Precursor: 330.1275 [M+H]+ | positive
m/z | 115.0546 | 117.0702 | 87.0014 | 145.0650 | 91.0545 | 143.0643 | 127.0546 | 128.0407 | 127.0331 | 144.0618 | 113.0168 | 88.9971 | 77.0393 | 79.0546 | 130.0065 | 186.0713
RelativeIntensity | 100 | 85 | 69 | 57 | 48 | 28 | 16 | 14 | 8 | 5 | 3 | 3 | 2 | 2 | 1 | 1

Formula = C17H19N3O2S
Fragments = 145.0650 C10H9O+; 143.0643 C6H11N2S+; 128.0407 C5H8N2S+; 127.0546 C10H7+; 117.0702 C9H9+; 115.0546 C9H7+; 91.0545 C7H7+; 87.0014 C2H3N2S+
Smiles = CC(NC(=O)c1snnc1C(C)(C)C)c1cc2ccccc2o1
Instrument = Bruker timsTOF Pro 2
Collision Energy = 60 eV
Ccs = 179.9
